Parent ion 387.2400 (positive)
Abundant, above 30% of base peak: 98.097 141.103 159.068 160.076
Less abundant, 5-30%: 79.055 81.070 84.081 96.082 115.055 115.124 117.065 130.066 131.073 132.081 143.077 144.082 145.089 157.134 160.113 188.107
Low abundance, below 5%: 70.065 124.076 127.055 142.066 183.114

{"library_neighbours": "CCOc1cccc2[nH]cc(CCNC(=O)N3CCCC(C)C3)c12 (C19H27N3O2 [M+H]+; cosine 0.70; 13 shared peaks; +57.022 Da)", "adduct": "[M+H]+", "candidate_formulas": "C21H30N4O3 (+2.4 ppm), C21H38O2S2 (+3.6 ppm), C16H36F2N4S2 (-5.8 ppm), C16H28F2N8O (-7.0 ppm), C18H31F5N2O (-7.6 ppm); 52 CHNOPSFCl formulas within 10 ppm", "formula": "C21H30N4O3", "fragments": "160.076 C10H10NO+, 157.134 C8H17N2O+, 141.103 C7H13N2O+, 98.097 C6H12N+, 96.082 C6H10N+", "smiles": "CCOc1cccc2[nH]cc(CCNC(=O)N3CCCC(CNC(C)=O)C3)c12", "instrument": "Bruker timsTOF Pro 2", "collision_energy": "60 eV", "ccs": "189.0"}
